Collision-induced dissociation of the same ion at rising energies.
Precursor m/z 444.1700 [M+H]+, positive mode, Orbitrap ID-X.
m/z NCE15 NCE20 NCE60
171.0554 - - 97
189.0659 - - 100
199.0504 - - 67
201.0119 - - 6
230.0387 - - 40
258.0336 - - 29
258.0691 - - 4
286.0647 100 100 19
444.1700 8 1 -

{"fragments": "286.0647 C14H12N3O2S+, 230.0387 C11H8N3OS+", "formula": "C21H25N5O4S", "smiles": "CCOC(=O)N1CCN(C(=O)CSc2nc3c([nH]c4ccccc43)c(=O)n2CC)CC1"}
